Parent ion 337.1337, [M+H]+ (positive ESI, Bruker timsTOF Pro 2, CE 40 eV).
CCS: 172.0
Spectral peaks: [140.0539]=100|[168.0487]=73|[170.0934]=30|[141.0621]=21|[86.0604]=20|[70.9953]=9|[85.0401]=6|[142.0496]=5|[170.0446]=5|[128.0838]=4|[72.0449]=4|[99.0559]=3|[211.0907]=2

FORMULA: C15H20N4O3S
SMILES: Cc1nnc(C2CN(C(=O)Cc3csc(C(C)C)n3)CCO2)o1
NAME: 1-[2-(5-methyl-1,3,4-oxadiazol-2-yl)morpholin-4-yl]-2-[2-(propan-2-yl)-1,3-thiazol-4-yl]ethan-1-one
